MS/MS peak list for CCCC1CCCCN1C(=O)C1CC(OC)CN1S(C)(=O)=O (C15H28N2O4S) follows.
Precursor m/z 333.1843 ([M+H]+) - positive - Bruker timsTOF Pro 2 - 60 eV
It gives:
(68.0510,91)
(78.9858,9)
(80.0497,4)
(82.0661,15)
(84.0456,6)
(84.0816,4)
(98.0610,3)
(99.0687,13)
(100.0767,79)
(126.1287,3)
(128.1441,9)
(136.1115,2)
(146.0279,100)
(156.1389,10)
(178.0534,9)
CCS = 174.9
